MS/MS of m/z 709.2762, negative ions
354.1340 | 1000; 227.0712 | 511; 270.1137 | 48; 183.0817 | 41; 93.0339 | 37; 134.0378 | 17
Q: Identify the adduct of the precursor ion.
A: [2M-H]-
Q: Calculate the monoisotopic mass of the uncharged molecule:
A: 355.1420
Q: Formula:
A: C20H21NO5
Q: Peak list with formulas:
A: 354.1340 C20H20NO5-; 270.1137 C16H16NO3-; 227.0712 C14H11O3-; 183.0817 C13H11O-; 93.0339 C6H5O-
Q: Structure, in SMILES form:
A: c1cc(C(=O)N2CCOC(CC(=O)O)C2)ccc1COc1ccccc1
Q: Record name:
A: 2-{4-[4-(phenoxymethyl)benzoyl]morpholin-2-yl}acetic acid
Q: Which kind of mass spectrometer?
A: Bruker timsTOF Pro 2
Q: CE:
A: stepped 20/40/60 eV
Q: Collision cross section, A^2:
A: 258.3
